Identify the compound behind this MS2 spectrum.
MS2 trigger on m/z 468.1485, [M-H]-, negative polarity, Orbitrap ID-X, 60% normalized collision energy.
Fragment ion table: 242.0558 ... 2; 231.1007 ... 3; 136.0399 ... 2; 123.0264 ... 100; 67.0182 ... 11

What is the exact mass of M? 469.1559
What's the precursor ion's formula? C25H26NO6S-
Best-fit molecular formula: C25H27NO6S
What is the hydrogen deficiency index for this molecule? 13
So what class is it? Organic acids and derivatives / Carboxylic acids and derivatives
Which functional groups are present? carboxylic acid, amide, methoxy, thioether, benzene ring
Propose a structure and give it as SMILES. c1cc2c(C)c(CCC(=O)NC(CSCc3ccccc3)C(=O)O)c(=O)oc2c(C)c1OC
Chemical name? EiM07-20368
